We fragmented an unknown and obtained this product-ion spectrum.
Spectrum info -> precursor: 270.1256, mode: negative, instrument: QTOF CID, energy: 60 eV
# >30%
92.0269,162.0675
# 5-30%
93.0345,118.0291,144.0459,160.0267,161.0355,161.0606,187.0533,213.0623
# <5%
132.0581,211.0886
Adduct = [M-H]-
Formula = C15H17N3O2
Smiles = COc1cccc(C(=O)Nc2[nH]nc(C3CC3)c2C)c1
